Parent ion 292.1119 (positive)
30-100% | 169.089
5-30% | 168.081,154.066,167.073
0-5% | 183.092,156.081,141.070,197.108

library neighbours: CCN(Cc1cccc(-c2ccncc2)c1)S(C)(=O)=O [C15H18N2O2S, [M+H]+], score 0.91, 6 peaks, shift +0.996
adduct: [M+H]+
candidate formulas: C14H17N3O2S (+1.6 ppm), C13H19ClFNO3 (+3.0 ppm), C8H19F2N3O4S (-6.2 ppm), C7H20ClFN5O2P (+6.5 ppm); 36 CHNOPSFCl formulas within 10 ppm
formula: C14H17N3O2S
precursor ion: C14H18N3O2S+
fragments: 183.092 C12H11N2+; 169.089 C12H11N+; 168.081 C12H10N+; 167.073 C12H9N+; 154.066 C11H8N+
smiles: CCN(Cc1cccc(-c2ccncc2)c1)S(N)(=O)=O
name: N-ethyl-N-{[3-(pyridin-4-yl)phenyl]methyl}aminosulfonamide
instrument: Bruker timsTOF Pro 2
collision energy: 60 eV
ccs: 169.1
